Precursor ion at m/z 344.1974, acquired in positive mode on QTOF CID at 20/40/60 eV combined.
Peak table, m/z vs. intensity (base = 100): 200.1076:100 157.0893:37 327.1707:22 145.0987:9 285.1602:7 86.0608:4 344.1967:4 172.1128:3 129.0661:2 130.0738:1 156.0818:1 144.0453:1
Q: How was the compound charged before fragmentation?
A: [M+H]+
Q: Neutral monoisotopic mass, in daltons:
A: 343.1896
Q: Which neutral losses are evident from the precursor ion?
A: H3N (ammonia) to 327.1707
Q: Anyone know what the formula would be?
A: C19H25N3O3
Q: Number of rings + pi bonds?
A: 9
Q: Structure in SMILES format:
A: CC(C)(C)c1ccc2[nH]c(C(=O)N3CCOCC3CC(N)=O)cc2c1
Q: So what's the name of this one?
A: 2-[4-(5-tert-butyl-1H-indole-2-carbonyl)morpholin-3-yl]acetamide
